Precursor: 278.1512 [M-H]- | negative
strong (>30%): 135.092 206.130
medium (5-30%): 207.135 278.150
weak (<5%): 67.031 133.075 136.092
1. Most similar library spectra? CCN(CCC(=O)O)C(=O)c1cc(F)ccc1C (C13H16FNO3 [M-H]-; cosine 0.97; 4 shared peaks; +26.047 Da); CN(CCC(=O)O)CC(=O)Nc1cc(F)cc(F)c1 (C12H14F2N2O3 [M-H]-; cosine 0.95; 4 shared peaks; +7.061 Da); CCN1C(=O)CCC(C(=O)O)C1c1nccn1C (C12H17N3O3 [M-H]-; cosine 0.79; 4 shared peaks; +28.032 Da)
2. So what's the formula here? C14H21N3O3
3. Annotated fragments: 206.130 C11H16N3O-, 135.092 C8H11N2-
4. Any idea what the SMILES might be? CCN(CCC(=O)O)C(=O)c1ccn(C2CCCC2)n1
5. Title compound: 3-[1-(1-cyclopentyl-1H-pyrazol-3-yl)-N-ethylformamido]propanoic acid
6. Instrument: Bruker timsTOF Pro 2
7. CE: stepped 20/40/60 eV
8. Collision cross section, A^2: 180.1
